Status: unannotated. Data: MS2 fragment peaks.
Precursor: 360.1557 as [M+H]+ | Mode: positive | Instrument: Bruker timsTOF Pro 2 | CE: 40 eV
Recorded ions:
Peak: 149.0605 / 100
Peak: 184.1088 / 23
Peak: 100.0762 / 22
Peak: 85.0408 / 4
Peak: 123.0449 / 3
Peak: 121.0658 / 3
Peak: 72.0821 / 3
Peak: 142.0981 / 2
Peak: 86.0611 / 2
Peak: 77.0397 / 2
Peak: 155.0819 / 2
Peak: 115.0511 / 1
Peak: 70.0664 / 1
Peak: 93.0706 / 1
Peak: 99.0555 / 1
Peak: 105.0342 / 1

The [M+H]+ assignment implies a neutral mass of 360.1557 - 1.0073 = 359.1484 Da.
With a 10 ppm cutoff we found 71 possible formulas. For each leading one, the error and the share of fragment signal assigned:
C18H21N3O5 +0.8 ppm, 100%
C11H21N9O3S -1.1 ppm, 100%
C15H22FN3O6 -2.3 ppm, 100%
C13H22ClN7O3 +3.2 ppm, 100%
Candidate C18H21N3O5 preferred (+0.8 ppm, RDBE 10); candidates such as C11H21N9O3S achieve the same coverage only with more heteroatom kinds.
Main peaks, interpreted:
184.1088 C8H14N3O2+, loss of C10H8O3
149.0605 C9H9O2+, loss of C9H13N3O3
123.0449 C7H7O2+, loss of C11H15N3O3
100.0762 C5H10NO+, loss of C13H12N2O4; methylene-morpholinium
85.0408 C3H5N2O+, loss of C15H17NO4
Record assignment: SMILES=Cc1nnc(C2CN(C(=O)Cc3ccc4c(c3)OCCO4)CC(C)O2)o1; formula=C18H21N3O5
Isomers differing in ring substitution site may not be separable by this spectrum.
